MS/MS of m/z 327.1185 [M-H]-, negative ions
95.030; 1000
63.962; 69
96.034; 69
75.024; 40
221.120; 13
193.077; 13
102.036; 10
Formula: C15H21FN2O3S
Groups: amide; sulfonamide; benzene ring; pyrrolidine; aryl fluoride
Smiles: CCCS(=O)(=O)N1CCCC1C(=O)NCc1ccc(F)cc1
Name: N-[(4-fluorophenyl)methyl]-1-(propane-1-sulfonyl)pyrrolidine-2-carboxamide
Instrument: Bruker timsTOF Pro 2
Collision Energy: 60 eV
Ccs: 173.8
